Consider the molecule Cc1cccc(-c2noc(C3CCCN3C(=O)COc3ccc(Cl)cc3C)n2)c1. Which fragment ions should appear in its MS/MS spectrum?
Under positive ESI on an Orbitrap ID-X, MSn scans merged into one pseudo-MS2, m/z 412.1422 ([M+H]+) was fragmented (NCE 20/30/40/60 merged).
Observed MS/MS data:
dominant (30-100%) at m/z 125.015,155.026,224.084,252.079.
intermediate (5-30%) at m/z 70.065,83.073,89.038,127.031.
